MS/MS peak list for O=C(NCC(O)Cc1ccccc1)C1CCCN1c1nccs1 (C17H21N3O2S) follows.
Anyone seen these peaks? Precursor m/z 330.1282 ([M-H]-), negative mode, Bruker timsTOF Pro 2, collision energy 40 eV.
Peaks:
91.0556:11[C7H7-] 97.9945:3[C3H2N2S-] 108.0453:4[C6H6NO-] 110.0367:6 138.0673:100 164.0830:11 176.0817:4 195.0486:3
Collision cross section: 179.3
